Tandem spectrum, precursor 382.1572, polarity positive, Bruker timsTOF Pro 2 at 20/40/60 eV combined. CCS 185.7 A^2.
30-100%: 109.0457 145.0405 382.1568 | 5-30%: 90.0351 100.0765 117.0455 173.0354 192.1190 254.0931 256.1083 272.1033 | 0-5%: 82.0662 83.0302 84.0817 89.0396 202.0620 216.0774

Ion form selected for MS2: [M+H]+. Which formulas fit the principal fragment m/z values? 272.1033 C14H14N3O3+, 256.1083 C14H14N3O2+, 109.0457 C7H6F+. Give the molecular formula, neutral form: C21H20FN3O3. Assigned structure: O=C(c1n[nH]c2ccccc2c1=O)N1CCC(OCc2ccc(F)cc2)CC1. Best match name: 3-{4-[(4-fluorophenyl)methoxy]piperidine-1-carbonyl}-1,4-dihydrocinnolin-4-one.
